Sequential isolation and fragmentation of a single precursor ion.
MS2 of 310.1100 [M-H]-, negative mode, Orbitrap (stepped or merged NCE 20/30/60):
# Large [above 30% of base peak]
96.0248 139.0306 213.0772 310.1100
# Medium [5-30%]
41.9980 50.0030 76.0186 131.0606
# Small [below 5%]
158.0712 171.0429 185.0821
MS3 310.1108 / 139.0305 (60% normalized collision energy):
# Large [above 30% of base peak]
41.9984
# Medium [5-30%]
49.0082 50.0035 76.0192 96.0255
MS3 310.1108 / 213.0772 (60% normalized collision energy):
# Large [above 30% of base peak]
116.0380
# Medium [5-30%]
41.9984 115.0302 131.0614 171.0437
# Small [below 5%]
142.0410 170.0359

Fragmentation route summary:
C16H13FN5O-, minus C7H10FN3O gives C9H3N2-
C16H13FN5O-, minus C5H4FN gives C11H9N4O-
- Neutral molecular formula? C16H14FN5O
- Propose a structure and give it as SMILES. c1nn(C)cc1-c1ncccc1CNC(=O)c1cncc(F)c1
